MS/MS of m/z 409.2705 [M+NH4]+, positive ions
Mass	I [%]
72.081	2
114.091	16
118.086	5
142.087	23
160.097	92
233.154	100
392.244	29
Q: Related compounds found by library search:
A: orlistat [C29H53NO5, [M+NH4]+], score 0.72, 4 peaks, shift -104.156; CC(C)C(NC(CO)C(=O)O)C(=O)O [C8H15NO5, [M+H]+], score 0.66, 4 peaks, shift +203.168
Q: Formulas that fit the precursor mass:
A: C23H29N5O (-1.4 ppm), C18H29F4N5 (+2.0 ppm), C22H33NO5 (+2.0 ppm), C17H34ClF4N3 (-2.7 ppm), C12H31F2N7O5 (+3.1 ppm); 16 CHNOPSFCl formulas within 5 ppm
Q: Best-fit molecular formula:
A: C22H33NO5
Q: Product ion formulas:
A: 392.244 C22H34NO5+, 233.154 C15H21O2+, 160.097 C7H14NO3+, 142.087 C7H12NO2+, 114.091 C6H12NO+
Q: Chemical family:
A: Naphthofurans
Q: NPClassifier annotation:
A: Terpenoids > Sesquiterpenoids > Drimane sesquiterpenoids
Q: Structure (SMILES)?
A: CC(=O)NC(C(=O)OC1CCC(C)(C)C2CC=C3C(=O)OCC3C12C)C(C)C
Q: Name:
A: Berkedrimane A
Q: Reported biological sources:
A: Penicillium solitum
Q: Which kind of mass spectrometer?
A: Orbitrap ID-X
Q: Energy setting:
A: NCE 20
